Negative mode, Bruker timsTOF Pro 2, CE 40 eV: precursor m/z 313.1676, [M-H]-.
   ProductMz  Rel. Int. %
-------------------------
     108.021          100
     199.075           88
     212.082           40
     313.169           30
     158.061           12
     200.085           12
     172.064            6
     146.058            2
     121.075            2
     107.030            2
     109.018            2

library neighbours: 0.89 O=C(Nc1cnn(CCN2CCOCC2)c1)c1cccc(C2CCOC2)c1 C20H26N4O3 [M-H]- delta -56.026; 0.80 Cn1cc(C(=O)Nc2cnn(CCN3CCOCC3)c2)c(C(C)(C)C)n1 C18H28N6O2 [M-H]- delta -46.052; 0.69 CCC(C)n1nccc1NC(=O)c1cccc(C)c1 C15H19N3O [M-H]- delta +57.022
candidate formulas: C17H22N4O2 (+1.9 ppm), C13H27FO7 (+2.5 ppm), C16H27ClN2O2 (-3.9 ppm), C14H28F2O3S (+6.9 ppm); 28 CHNOPSFCl formulas within 10 ppm
formula: C17H22N4O2
smiles: c1cc(C)cc(C(=O)Nc2cnn(CCN3CCOCC3)c2)c1
